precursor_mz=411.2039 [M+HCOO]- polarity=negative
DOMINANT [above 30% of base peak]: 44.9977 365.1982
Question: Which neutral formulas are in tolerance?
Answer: C12H28FN8O2P (0.0 ppm), C21H26N4O2 (+0.3 ppm), C21H34OS2 (+1.6 ppm), C14H23FN10O (+4.5 ppm), C20H31ClN2O2 (-4.7 ppm); 22 CHNOPSFCl formulas within 5 ppm
Question: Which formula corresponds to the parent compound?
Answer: C21H26N4O2
Question: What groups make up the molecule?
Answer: amide; benzene ring; pyridine; piperidine
Question: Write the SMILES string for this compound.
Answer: CCNC(=O)c1ccc(NCc2cccc(C(=O)N3CCCCC3)c2)nc1
Question: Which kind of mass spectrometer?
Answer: Orbitrap ID-X
Question: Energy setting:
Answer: 15% (normalized)
